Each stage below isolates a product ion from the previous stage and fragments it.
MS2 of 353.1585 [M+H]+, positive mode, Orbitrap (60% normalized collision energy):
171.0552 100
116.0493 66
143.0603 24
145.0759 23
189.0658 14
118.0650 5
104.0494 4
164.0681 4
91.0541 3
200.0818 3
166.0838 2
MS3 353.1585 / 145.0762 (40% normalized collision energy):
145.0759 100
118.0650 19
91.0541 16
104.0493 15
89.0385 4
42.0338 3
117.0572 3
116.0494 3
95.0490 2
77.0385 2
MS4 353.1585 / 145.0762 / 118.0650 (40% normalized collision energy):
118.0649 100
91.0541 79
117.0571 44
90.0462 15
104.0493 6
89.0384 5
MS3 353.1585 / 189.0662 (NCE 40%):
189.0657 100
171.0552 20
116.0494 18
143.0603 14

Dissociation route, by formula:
C17H20F3N4O+, minus C8H11F3N2O gives C9H9N2+, minus CHN gives C8H8N+
1. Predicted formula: C17H19F3N4O
2. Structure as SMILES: C(N1CCC(CNC(=O)c2cncn2-c2ccccc2)C1)C(F)(F)F
